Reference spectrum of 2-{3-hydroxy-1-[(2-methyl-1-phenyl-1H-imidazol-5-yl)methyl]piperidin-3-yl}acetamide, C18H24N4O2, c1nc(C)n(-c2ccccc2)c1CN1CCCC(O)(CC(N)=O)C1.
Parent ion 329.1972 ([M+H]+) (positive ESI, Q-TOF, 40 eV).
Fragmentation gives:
96.081 : 3 <C6H10N+>
103.055 : 4
112.076 : 3 <C6H10NO+>
130.066 : 18
136.076 : 2 <C8H10NO+>
141.103 : 2 <C7H13N2O+>
153.102 : 2 <C8H13N2O+>
159.092 : 10 <C10H11N2+>
171.092 : 100 <C11H11N2+>
CCS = 170.9
